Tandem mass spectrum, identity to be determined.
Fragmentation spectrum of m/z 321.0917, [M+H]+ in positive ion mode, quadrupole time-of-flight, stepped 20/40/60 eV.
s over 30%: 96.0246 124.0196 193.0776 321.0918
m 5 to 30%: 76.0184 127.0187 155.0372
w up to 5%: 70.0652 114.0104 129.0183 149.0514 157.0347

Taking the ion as [M+H]+, the neutral mass is 321.0917 - 1.0073 = 320.0844 Da.
Of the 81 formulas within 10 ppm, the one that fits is C15H14ClFN4O (+1.3 ppm, RDBE 10).
Assigned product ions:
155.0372 C7H8ClN2+, loss of C8H7FN2O
149.0514 C8H6FN2+, loss of C7H9ClN2O
124.0196 C6H3FNO+, loss of C9H12ClN3
114.0104 C5H5ClN+, loss of C10H10FN3O
96.0246 C5H3FN+, loss of C10H12ClN3O
76.0184 C5H2N+, loss of C10H13ClFN3O
Substructures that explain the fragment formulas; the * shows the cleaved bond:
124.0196 *C(=O)c1cncc(F)c1
114.0104 *c1ccncc1Cl
96.0246 *c1cncc(F)c1
Identified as c1c(F)cncc1C(=O)N1CCN(c2ccncc2Cl)CC1 (molecular formula C15H14ClFN4O).
